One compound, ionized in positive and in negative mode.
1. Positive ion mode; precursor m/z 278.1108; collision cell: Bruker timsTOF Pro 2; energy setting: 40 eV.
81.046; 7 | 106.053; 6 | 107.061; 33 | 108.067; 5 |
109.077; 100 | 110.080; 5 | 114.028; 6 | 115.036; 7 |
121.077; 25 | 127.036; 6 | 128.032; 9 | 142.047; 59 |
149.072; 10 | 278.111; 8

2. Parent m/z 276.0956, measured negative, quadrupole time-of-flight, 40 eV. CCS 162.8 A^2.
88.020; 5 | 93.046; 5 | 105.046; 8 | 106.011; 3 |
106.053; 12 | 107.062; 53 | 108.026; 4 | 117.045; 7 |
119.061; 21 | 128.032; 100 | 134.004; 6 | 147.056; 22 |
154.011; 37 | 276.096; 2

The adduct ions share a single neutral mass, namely 277.1035 from 278.1108 as [M+H]+; 277.1029 from 276.0956 as [M-H]-.
FORMULA	C14H13F2N3O
FRAGMENTS	from the [M+H]+ precursor, 149.072 C8H9N2O+, 142.047 C7H6F2N+, 128.032 C6H4F2N+, 115.036 C6H5F2+, 106.053 C6H6N2+
NAME	2-(2-cyclopropyl-1H-imidazol-1-yl)-N-(3,4-difluorophenyl)acetamide
SMILES	c1(F)ccc(NC(=O)Cn2ccnc2C2CC2)cc1F
